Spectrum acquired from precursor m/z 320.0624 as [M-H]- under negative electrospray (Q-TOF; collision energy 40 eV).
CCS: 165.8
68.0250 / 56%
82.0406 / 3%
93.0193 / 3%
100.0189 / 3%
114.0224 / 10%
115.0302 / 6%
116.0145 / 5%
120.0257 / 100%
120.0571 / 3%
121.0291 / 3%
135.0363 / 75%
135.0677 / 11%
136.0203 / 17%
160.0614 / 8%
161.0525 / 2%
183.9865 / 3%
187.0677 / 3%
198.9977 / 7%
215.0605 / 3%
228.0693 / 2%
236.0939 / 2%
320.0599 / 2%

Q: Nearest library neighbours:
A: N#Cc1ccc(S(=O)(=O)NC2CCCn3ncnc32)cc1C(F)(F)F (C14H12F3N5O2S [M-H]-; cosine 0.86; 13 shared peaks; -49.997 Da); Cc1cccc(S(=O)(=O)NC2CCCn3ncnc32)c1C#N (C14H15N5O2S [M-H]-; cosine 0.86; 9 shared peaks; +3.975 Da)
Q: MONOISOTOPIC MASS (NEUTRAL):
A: 321.0696
Q: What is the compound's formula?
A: C13H12FN5O2S
Q: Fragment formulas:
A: 198.9977 C7H4FN2O2S-; 135.0677 C6H7N4-; 120.0571 C6H6N3-; 120.0257 C7H3FN-; 68.0250 C2H2N3-
Q: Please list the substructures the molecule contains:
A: nitrile, sulfonamide, benzene ring, aryl fluoride
Q: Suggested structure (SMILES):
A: N(C1CCCn2ncnc21)S(=O)(=O)c1cccc(F)c1C#N
Q: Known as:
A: 2-cyano-3-fluoro-N-{5H,6H,7H,8H-[1,2,4]triazolo[1,5-a]pyridin-8-yl}benzene-1-sulfonamide
